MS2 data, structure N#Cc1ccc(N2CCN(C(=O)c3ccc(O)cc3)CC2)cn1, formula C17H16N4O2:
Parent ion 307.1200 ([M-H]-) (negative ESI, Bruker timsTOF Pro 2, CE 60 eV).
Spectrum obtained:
92.0269:100 93.0347:70 103.0302:69 116.0262:18 117.0457:14 118.0414:89 121.0301:23 132.0569:39
